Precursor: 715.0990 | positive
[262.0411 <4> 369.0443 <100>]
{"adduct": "[2M+Na]+", "formula": "C12H12F2N4O4S", "instrument": "Bruker timsTOF Pro 2", "collision_energy": "40 eV", "ccs": "236.7"}
